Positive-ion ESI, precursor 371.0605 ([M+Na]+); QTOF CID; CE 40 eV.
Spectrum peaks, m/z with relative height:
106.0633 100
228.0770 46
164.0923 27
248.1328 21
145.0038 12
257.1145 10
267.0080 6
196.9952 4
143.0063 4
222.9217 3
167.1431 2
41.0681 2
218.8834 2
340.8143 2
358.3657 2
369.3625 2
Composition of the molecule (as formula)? C14H18ClFN2O3S
Number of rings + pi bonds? 6
Elucidated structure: CNC(=O)C1CCCCN1S(=O)(=O)Cc1ccc(F)c(Cl)c1
